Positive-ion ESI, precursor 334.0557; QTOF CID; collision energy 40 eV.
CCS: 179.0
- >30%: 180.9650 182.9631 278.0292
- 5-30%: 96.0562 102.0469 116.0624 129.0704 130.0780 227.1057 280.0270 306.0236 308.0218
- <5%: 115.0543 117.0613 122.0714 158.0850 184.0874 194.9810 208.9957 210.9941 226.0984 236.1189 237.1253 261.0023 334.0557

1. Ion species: [M+H]+
2. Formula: C15H16BrN3O
3. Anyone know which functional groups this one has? amide; benzene ring; pyrazole; aryl bromide
4. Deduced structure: Cn1cc(NC(=O)C2(c3ccc(Br)cc3)CCC2)cn1
5. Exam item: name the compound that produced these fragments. 1-(4-bromophenyl)-N-(1-methyl-1H-pyrazol-4-yl)cyclobutane-1-carboxamide
